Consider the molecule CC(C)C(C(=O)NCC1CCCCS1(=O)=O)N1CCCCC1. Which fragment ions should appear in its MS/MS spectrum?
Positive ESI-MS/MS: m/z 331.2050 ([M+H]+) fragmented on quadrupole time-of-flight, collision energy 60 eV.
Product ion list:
**Weak, up to 5%** 124.1126 [C8H14N+]
**Medium, 5 to 30%** 84.0814 [C5H10N+] 110.0969 [C7H12N+] 125.1203 [C8H15N+]
**Strong, over 30%** 140.1438 [C9H18N+]
